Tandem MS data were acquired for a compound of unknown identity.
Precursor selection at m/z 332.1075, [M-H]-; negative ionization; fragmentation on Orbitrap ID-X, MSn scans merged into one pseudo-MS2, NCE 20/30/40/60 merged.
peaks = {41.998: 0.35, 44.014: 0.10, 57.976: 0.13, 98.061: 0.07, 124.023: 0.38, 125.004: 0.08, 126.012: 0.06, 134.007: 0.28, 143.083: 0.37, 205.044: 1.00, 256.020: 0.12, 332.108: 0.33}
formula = C16H19N3O3S
groups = amide, alcohol, benzene ring, piperidine, thiazole
name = 1-[3-(1,3-benzothiazol-2-yl)propanoyl]-4-hydroxypiperidine-4-carboxamide
smiles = NC(=O)C1(O)CCN(C(=O)CCc2nc3ccccc3s2)CC1
